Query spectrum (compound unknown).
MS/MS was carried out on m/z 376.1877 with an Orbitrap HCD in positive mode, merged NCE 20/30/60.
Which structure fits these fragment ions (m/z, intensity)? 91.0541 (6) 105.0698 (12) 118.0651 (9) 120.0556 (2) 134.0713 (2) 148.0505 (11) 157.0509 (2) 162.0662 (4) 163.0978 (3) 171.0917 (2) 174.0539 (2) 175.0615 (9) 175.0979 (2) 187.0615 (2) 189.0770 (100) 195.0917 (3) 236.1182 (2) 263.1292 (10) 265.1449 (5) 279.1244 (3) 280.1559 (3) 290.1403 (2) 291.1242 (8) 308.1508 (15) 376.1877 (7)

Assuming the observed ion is [M+H]+, M is 376.1877 - 1.0073 = 375.1804 Da.
Got 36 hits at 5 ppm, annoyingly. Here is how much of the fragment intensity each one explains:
C20H21N7O -0.9 ppm, 100%
C14H26ClF4N5 -2.3 ppm, 66%
C17H22FN7O2 -3.9 ppm, 83%
C19H25F4NO2 -4.6 ppm, 78%
Most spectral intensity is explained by C20H21N7O; it sits at -0.9 ppm with RDBE 14.
Annotated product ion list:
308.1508 C17H18N5O+, loss of C3H4N2
291.1242 C17H15N4O+, loss of C3H7N3
280.1559 C16H18N5+, loss of C4H4N2O
189.0770 C9H9N4O+, loss of C11H13N3
175.0615 C8H7N4O+, loss of C12H15N3
163.0978 C8H11N4+, loss of C12H11N3O
118.0651 C8H8N+, loss of C12H14N6O
105.0698 C8H9+, loss of C12H13N7O
91.0541 C7H7+, loss of C13H15N7O; benzyl/tropylium
Compound: 1,1'-dimethyl-N-({3-[(1H-pyrazol-1-yl)methyl]phenyl}methyl)-1H,1'H-[3,4'-bipyrazole]-4-carboxamide. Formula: C20H21N7O. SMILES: Cn1cc(-c2nn(C)cc2C(=O)NCc2cccc(Cn3cccn3)c2)cn1.
